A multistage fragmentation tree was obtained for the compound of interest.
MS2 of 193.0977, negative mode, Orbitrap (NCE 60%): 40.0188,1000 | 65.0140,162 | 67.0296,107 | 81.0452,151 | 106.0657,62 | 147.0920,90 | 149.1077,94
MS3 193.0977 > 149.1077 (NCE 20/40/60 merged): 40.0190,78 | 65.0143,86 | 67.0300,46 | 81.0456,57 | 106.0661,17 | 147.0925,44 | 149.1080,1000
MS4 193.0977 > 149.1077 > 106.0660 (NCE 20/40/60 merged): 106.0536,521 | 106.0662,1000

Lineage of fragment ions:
C10H13N2O2- -(CO2)-> C9H13N2- -(C2H5N)-> C7H8N-
ADDUCT	[M-H]-
FORMULA	C10H14N2O2
SMILES	O=C(O)c1cc(C2CCCCC2)[nH]n1
